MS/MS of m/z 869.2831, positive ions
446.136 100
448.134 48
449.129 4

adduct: [2M+Na]+
formula: C22H22ClN5O2
instrument: Bruker timsTOF Pro 2
collision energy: 20 eV
ccs: 283.1
